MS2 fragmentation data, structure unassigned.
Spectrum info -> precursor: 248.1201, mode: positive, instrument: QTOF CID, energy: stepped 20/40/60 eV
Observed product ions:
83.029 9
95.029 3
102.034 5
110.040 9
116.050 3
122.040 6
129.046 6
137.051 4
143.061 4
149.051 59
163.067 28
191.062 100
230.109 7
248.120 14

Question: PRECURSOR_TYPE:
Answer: [M+H]+
Question: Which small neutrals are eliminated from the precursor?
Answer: H2O (water) to 230.109
Question: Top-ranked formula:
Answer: C13H14FN3O
Question: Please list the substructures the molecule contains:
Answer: amide, benzene ring, imidazole, aryl fluoride
Question: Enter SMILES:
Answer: O=C(CCc1nc2c(F)cccc2[nH]1)NC1CC1
